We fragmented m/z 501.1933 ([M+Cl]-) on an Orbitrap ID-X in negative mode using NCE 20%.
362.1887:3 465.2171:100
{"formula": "C23H27FN8O2", "groups": "amide; benzene ring; piperidine; aryl fluoride", "smiles": "O=C(Nc1ccc(F)c(NC(=O)C2CCCCC2)c1)C1CCN(c2ccc3nnnn3n2)CC1"}
